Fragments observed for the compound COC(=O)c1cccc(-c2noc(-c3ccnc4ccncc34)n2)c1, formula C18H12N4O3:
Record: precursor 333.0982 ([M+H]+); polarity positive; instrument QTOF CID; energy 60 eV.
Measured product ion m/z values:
> 30 %: 103.042, 130.053 [C8H6N2+]
5–30 %: 129.045 [C8H5N2+], 102.034, 76.032 [C6H4+]
≤ 5 %: 159.056 [C9H7N2O+], 75.024 [C6H3+], 104.038, 156.056
CCS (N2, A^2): 183.6
